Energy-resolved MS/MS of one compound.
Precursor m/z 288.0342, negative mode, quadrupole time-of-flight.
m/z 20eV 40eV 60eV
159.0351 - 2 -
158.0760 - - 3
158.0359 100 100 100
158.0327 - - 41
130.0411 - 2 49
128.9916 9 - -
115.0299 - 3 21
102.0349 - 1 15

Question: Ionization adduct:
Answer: [M-H]-
Question: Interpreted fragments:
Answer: 158.0359 C8H4N3O-, 130.0411 C7H4N3-, 115.0299 C7H3N2-, 102.0349 C7H4N-
Question: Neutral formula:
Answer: C14H9ClFN3O
Question: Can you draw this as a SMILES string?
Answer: O=C(Nc1ccc2cn[nH]c2c1)c1c(F)cccc1Cl
